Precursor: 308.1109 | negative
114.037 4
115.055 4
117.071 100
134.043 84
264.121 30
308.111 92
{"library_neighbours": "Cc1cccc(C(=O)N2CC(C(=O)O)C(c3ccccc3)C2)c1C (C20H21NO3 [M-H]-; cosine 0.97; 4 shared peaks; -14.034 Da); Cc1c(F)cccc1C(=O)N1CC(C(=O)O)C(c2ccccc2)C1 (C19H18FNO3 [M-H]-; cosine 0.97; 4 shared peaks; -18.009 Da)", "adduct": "[M-H]-", "formula": "C16H17F2NO3", "precursor_ion": "C16H16F2NO3-", "groups": "carboxylic acid; amide; benzene ring; pyrrolidine", "smiles": "O=C(O)C1CN(C(=O)C2(C(F)F)CC2)CC1c1ccccc1", "name": "rac-(3R,4S)-1-[1-(difluoromethyl)cyclopropanecarbonyl]-4-phenylpyrrolidine-3-carboxylic acid", "instrument": "Bruker timsTOF Pro 2", "collision_energy": "20/40/60 eV combined", "ccs": "171.4"}
